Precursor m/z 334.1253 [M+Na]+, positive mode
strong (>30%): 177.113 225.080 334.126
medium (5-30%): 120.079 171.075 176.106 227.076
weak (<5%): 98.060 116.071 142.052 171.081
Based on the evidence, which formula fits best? C16H22FNO2S
Translate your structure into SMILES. CC(C(=O)NC1CCCCC1)S(=O)Cc1cccc(F)c1
Exam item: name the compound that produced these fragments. N-cyclohexyl-2-[(3-fluorophenyl)methanesulfinyl]propanamide
Instrument: Bruker timsTOF Pro 2
Collision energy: 20 eV
Collision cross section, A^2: 181.8
